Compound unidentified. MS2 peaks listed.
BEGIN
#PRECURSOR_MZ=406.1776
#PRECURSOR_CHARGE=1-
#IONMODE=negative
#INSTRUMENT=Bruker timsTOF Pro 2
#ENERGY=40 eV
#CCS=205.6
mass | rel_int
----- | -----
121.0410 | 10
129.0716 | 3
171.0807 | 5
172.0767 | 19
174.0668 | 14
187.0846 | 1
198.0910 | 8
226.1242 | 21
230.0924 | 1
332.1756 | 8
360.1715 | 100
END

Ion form [M+HCOO]-; neutral M computed as 406.1776 - 44.9982 = 361.1794.
For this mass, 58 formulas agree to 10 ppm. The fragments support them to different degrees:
C15H23N9S -0.9 ppm, 100%
C22H23N3O2 +1.0 ppm, 100%
C12H21F2N9O2 +2.1 ppm, 100%
C17H24ClN7 +3.4 ppm, 100%
No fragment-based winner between C22H23N3O2 and C15H23N9S; C22H23N3O2 is assigned (+1.0 ppm, RDBE 13).
Breaking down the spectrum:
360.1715 C22H22N3O2-, loss of formic acid from the adduct (CH2O2)
226.1242 C15H16NO-, loss of C8H8N2O3
174.0668 C9H8N3O-, loss of C14H16O3
172.0767 C11H10NO-, loss of C12H14N2O3
121.0410 C6H5N2O-, loss of C17H19NO3
Here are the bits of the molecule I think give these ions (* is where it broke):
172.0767 *NC(=O)c1ccc2c(c1)CCC=C2
121.0410 *N(*)C(=O)c1ccncc1
Identified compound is N-[1-(pyridine-4-carbonyl)piperidin-4-yl]-7,8-dihydronaphthalene-2-carboxamide; C22H23N3O2; O=C(NC1CCN(C(=O)c2ccncc2)CC1)c1ccc2c(c1)CCC=C2
